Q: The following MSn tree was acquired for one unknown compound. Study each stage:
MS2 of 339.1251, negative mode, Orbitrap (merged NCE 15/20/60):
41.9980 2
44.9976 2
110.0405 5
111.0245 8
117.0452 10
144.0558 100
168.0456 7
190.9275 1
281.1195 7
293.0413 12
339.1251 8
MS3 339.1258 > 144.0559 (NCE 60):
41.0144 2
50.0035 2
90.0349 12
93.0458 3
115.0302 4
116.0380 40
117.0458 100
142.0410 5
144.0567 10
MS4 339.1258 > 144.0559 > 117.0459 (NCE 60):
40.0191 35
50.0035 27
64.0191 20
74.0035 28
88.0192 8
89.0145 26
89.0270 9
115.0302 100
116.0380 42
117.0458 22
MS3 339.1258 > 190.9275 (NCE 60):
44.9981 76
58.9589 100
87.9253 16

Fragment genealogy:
C18H16FN4O2- -(C10H10FNO2)-> C8H6N3- -(CHN)-> C7H5N2-
1. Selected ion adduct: [M-H]-
2. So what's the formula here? C18H17FN4O2
3. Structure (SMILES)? O=C(COc1ccc(F)cc1)NCCn1cc(-c2ccncc2)cn1
